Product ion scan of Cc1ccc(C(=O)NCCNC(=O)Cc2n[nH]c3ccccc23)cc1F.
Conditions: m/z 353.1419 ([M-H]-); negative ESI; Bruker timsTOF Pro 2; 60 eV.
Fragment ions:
mz,intensity,formula
101.041,272,
102.036,65,
109.046,88,C7H6F-
117.045,21,C7H5N2-
129.046,37,C8H5N2-
130.054,161,C8H6N2-
131.062,999,
